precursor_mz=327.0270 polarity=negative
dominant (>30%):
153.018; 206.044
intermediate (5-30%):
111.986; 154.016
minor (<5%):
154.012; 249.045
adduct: [M-H]-
formula: C13H13FN2O3S2
smiles: s1cc(CS(=O)(=O)CC(=O)NC)nc1-c1ccc(F)cc1
instrument: Bruker timsTOF Pro 2
collision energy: 40 eV
ccs: 173.0
